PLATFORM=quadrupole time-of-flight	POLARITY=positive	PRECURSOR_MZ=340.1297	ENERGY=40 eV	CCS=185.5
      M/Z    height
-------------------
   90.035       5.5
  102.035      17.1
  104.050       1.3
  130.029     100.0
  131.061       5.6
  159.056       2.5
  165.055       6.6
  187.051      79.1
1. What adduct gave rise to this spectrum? [M+H]+
2. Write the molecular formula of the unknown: C18H17N3O4
3. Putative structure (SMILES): Cc1noc(-c2ccccc2C(=O)Nc2ccc(OCCO)cc2)n1
